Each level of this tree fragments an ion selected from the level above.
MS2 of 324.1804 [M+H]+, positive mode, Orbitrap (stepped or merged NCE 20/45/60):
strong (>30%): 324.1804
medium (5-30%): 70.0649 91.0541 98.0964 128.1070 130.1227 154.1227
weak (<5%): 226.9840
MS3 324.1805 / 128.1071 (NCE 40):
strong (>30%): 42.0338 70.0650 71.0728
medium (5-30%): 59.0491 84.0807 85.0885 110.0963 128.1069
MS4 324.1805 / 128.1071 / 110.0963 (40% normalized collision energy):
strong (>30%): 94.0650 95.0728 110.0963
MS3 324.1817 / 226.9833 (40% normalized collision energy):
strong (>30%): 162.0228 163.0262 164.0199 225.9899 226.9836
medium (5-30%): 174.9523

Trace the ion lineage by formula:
C17H26NO5+, minus C10H12O4 gives C7H14NO+, minus H2O gives C7H12N+
1. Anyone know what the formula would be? C17H25NO5
2. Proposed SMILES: COC(=O)c1ccc(OCC(O)CN2CC(C)OC(C)C2)cc1
